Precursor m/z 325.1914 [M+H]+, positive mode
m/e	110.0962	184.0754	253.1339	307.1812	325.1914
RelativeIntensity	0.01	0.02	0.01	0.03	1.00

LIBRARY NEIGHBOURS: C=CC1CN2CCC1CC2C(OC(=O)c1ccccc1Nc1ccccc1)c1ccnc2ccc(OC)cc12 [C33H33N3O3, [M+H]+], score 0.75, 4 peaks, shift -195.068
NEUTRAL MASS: 324.1838
CANDIDATE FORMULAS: C20H24N2O2 (+1.1 ppm), C15H27F3N2S (-1.8 ppm), C14H30Cl2N4 (-1.9 ppm), C17H25FN2O3 (-2.5 ppm), C17H28ClF3 (+3.0 ppm); 14 CHNOPSFCl formulas within 5 ppm
FORMULA: C20H24N2O2
FRAGMENTS: 307.1812 C20H23N2O+
NEUTRAL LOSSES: H2O (water) to 307.1812
RDBE: 10
NP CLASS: Alkaloids > Tryptophan alkaloids
GROUPS: alcohol; methoxy; tertiary amine; benzene ring; pyridine; piperidine
SMILES: C=CC1CN2CCC1CC2C(O)c1ccnc2ccc(OC)cc12
MAIN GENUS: Cinchona
INSTRUMENT: Orbitrap ID-X
COLLISION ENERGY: NCE 20
